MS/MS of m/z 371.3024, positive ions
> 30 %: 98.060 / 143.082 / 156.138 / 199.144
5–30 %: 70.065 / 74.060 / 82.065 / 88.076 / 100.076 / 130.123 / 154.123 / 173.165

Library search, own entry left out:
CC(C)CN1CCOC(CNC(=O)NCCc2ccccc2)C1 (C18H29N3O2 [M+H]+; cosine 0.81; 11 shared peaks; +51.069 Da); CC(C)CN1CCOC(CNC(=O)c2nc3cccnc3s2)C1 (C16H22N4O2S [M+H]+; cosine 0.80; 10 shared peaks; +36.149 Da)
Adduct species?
[M+H]+
Which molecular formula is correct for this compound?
C19H38N4O3
Annotated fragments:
199.144 C10H19N2O2+; 156.138 C9H18NO+; 154.123 C9H16NO+; 143.082 C6H11N2O2+; 130.123 C7H16NO+; 100.076 C5H10NO+; 98.060 C5H8NO+; 74.060 C3H8NO+
Peaks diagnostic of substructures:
100.076 = methylene-morpholinium
Suggested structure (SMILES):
CC(C)CN1CCOC(CNC(=O)NCC2CN(CC(C)C)CCO2)C1
Instrument:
Bruker timsTOF Pro 2
Which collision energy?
60 eV
CCS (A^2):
198.5
